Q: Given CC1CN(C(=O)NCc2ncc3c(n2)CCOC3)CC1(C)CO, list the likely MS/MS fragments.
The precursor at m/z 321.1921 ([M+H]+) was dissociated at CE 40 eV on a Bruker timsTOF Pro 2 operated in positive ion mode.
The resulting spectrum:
strong (>30%): 122.0605 [C7H8NO+] 130.1231 [C7H16NO+] 162.0665 [C8H8N3O+] 192.0772 [C9H10N3O2+]
medium (5-30%): 95.0857 [C7H11+] 112.1124 [C7H14N+] 156.1032 [C8H14NO2+]
weak (<5%): 93.0699 [C7H9+] 119.0595 [C7H7N2+]
